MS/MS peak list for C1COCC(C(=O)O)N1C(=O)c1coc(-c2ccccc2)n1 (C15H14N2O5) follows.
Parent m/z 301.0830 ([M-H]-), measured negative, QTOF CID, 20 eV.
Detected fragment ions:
144.0453 44 C9H6NO-
188.0353 100
227.0829 3 C13H11N2O2-
257.0933 14 C14H13N2O3-
301.0829 11 C15H13N2O5-
CCS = 233.8
